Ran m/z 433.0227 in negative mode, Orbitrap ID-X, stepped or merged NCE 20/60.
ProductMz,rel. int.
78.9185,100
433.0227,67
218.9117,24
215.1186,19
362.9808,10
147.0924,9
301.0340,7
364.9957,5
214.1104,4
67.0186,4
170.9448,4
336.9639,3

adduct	[M-H]-
neutral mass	434.0300
precursor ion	C19H18BrN2O3S-
fragments	218.9117 C6H4BrO2S-; 215.1186 C13H15N2O-; 78.9185 Br-
diagnostic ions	78.9185 = bromide
formula	C19H19BrN2O3S
rdbe	11
groups	amide; aniline nitrogen; sulfonamide; benzene ring; aryl bromide
smiles	O=C(C1CC1)N1CCCc2ccc(NS(=O)(=O)c3ccc(Br)cc3)cc21
